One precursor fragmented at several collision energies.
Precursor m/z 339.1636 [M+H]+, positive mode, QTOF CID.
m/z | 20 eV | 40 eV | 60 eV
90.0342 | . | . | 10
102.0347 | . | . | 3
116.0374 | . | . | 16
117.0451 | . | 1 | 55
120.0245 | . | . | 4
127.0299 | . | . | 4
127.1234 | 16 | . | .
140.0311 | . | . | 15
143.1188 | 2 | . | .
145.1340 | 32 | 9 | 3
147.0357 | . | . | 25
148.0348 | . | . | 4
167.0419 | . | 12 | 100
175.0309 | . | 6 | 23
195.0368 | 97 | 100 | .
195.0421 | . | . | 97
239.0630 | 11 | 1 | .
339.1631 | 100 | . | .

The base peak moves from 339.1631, C16H21F2N4O2+, at the lowest energy to 167.0419, C8H5F2N2+, at the highest.
1. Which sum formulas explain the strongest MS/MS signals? 195.0368 C9H5F2N2O+, 167.0419 C8H5F2N2+, 147.0357 C8H4FN2+, 145.1340 C7H17N2O+, 127.1234 C7H15N2+, 117.0451 C7H5N2+, 116.0374 C7H4N2+
2. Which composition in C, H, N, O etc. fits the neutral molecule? C16H20F2N4O2
3. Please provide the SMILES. CC1CN(CCO)CCN1C(=O)c1ccc2[nH]c(C(F)F)nc2c1
